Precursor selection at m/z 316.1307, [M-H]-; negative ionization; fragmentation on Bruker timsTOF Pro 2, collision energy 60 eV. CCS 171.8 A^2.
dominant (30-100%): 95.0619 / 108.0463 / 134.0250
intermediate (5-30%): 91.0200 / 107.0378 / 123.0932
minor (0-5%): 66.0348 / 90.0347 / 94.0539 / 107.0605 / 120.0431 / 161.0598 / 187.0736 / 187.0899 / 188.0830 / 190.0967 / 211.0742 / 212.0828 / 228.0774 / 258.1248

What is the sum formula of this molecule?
C16H19N3O4
In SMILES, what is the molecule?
CCn1nc(C)c(C(=O)Nc2cccc(OCC(=O)O)c2)c1C
Which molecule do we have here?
2-[3-(1-ethyl-3,5-dimethyl-1H-pyrazole-4-amido)phenoxy]acetic acid
